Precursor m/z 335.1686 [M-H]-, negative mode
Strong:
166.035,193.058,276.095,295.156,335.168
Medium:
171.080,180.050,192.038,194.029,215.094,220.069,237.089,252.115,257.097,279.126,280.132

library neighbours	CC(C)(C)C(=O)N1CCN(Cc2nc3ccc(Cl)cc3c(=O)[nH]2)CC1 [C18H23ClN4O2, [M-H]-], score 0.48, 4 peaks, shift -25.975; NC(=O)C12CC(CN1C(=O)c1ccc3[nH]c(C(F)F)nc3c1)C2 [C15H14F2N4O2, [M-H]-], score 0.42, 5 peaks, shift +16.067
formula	C17H22F2N4O
fragments	295.156 C17H19N4O-; 280.132 C16H16N4O-; 276.095 C14H12F2N3O-; 257.097 C14H12FN3O-; 166.035 C8H4F2N2-
smiles	CN(C)CC1CCCCN1C(=O)c1cccc2[nH]c(C(F)F)nc12
instrument	Bruker timsTOF Pro 2
collision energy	40 eV
ccs	177.2
